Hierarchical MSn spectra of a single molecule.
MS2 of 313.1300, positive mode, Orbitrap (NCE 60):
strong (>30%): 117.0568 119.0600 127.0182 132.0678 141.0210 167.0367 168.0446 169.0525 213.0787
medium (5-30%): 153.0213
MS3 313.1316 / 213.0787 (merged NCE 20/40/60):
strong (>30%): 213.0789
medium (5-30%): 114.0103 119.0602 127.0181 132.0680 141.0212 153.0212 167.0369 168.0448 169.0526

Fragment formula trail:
C15H22ClN2O3+, minus C5H8O2 gives C10H14ClN2O+
1. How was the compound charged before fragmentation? [M+H]+
2. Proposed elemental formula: C15H21ClN2O3
3. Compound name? tert-butyl 4-chloro-2-(4-morpholinyl)phenylcarbamate
4. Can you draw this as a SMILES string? CC(C)(C)OC(=O)Nc1ccc(Cl)cc1N1CCOCC1
